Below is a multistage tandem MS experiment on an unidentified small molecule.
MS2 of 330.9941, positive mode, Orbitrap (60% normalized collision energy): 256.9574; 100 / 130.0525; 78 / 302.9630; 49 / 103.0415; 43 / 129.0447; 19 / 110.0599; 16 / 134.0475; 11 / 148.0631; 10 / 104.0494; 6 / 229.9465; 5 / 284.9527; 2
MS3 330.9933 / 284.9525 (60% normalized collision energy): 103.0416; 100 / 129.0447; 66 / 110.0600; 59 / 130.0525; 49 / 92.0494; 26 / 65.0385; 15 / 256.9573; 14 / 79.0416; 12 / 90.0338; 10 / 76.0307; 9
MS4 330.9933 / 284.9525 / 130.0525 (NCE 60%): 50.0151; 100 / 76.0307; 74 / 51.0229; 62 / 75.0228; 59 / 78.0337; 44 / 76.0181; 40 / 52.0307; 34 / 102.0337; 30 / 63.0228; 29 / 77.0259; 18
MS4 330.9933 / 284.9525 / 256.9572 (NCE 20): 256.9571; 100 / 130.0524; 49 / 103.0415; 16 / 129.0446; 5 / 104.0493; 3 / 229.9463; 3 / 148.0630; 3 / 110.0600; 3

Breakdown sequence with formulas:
C11H12IN2O2+, minus C2H6O gives C9H6IN2O+, minus CIO gives C8H6N2+
C11H12IN2O2+, minus C2H6O gives C9H6IN2O+, minus CO gives C8H6IN2+
{"adduct": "[M+H]+", "formula": "C11H11IN2O2", "smiles": "CCOC(=O)c1nc2cc(C)ccn2c1I"}
